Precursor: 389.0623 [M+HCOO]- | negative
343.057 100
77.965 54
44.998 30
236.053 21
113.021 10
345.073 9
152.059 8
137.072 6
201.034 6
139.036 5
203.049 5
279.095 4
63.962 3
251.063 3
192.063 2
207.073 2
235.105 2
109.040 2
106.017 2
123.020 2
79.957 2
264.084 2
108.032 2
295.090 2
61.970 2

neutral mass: 344.0642
formula: C14H14F2N2O4S
fragments: 345.073 C14H15F2N2O4S-; 343.057 C14H13F2N2O4S-; 236.053 C12H8F2NO2-; 77.965 NO2S-; 44.998 CHO2-
smiles: CCN1C=C(C(=O)OCc2cc(F)cc(F)c2)C(C)=NS1(=O)=O
name: 3,5-DIFLUOROBENZYL 2-ETHYL-5-METHYL-2H-1,2,6-THIADIAZINE-4-CARBOXYLATE 1,1-DIOXIDE
instrument: Orbitrap ID-X, MSn scans merged into one pseudo-MS2
collision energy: NCE 15/20/40/60 merged
